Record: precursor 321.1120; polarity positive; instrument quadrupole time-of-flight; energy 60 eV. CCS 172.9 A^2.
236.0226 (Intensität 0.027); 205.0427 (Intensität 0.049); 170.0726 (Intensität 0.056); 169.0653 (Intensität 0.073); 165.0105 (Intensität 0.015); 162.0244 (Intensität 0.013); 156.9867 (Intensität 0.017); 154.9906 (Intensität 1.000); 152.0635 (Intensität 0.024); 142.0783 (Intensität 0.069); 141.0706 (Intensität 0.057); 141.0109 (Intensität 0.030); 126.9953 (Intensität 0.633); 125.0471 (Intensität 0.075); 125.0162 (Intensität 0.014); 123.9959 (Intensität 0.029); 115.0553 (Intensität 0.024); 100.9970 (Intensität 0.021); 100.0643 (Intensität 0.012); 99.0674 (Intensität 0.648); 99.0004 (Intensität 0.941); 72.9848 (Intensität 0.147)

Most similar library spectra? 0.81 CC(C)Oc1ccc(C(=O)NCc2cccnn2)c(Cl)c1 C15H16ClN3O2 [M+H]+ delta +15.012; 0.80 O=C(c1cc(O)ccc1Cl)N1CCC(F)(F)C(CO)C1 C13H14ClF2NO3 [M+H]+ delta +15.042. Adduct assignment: [M+H]+. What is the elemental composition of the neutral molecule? C15H17ClN4O2. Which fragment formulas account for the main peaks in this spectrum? 154.9906 C7H4ClO2+; 99.0674 C3H7N4+; 99.0004 C5H4Cl+. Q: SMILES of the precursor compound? C(=O)(Nc1nncn1C)c1cc(Cl)ccc1OC1CCCC1.
